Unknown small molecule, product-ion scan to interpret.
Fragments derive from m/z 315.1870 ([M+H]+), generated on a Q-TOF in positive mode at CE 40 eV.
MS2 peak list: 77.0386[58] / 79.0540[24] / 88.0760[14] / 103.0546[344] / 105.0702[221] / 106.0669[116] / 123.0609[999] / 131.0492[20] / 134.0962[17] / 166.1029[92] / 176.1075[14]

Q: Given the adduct [M+H]+, what is the neutral mass? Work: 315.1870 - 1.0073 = 314.1797 Da.
Accurate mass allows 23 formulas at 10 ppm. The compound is C19H23FN2O (+0.9 ppm, 9 rings plus double bonds).
Observed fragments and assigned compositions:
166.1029 C10H13FN+, loss of C9H11NO
123.0609 C8H8F+, loss of C11H16N2O
105.0702 C8H9+, loss of C11H15FN2O
103.0546 C8H7+, loss of C11H17FN2O
77.0386 C6H5+, loss of C13H19FN2O; phenyl
These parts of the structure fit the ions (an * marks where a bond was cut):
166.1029 *N(CC)C(C)c1ccc(F)cc1
123.0609 *C(C)c1ccc(F)cc1
77.0386 *c1ccccc1
The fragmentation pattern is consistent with CCN(C(=O)CC(N)c1ccccc1)C(C)c1ccc(F)cc1, formula C19H23FN2O.
